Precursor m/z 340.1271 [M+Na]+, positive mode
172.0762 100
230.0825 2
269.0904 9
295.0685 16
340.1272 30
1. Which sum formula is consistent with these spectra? C16H19N3O4
2. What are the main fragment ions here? 295.0685 C14H12N2NaO4+; 269.0904 C13H14N2NaO3+; 172.0762 C11H10NO+
3. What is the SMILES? CCNC(=O)NC(=O)COC(=O)c1ccc(N2CC=CC2)cc1
4. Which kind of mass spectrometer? Bruker timsTOF Pro 2
5. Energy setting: 20 eV
6. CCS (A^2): 189.0
